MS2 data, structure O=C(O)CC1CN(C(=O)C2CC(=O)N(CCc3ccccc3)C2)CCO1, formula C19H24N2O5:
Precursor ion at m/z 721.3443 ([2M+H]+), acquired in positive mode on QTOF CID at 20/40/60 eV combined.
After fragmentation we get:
strong (>30%): 361.1763 [C19H25N2O5+] 134.0969 [C9H12N+]
medium (5-30%): 228.0876 [C10H14NO5+] 105.0708 [C8H9+]
